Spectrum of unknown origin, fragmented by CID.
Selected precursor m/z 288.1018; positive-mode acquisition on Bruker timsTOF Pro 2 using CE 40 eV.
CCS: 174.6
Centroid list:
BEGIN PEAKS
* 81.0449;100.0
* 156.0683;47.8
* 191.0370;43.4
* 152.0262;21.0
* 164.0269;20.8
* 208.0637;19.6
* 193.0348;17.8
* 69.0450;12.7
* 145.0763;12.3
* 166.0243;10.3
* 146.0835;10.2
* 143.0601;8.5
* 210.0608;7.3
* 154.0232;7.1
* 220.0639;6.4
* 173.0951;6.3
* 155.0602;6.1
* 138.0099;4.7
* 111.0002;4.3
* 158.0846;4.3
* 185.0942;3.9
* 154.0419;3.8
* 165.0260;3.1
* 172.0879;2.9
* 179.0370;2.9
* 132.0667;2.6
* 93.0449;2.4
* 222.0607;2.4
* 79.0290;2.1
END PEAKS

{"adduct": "[M+H]+", "formula": "C14H14ClN5", "smiles": "Cc1c(NCc2ncc[nH]2)cnn1-c1cccc(Cl)c1", "name": "1-(3-chlorophenyl)-N-[(1H-imidazol-2-yl)methyl]-5-methyl-1H-pyrazol-4-amine"}
